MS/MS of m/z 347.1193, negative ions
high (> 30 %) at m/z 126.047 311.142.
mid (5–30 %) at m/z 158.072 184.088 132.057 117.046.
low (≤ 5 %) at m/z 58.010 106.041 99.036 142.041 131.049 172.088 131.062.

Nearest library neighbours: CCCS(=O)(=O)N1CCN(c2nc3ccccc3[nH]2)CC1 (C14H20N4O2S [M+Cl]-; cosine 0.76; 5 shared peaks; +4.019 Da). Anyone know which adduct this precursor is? [M+Cl]-. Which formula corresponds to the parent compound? C16H17FN6. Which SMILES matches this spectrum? N1(c2ncnc(C)c2F)CCN(c2nc3ccccc3[nH]2)CC1. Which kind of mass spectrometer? Orbitrap ID-X, MSn scans merged into one pseudo-MS2. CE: stepped or merged NCE 15/20/40/60.
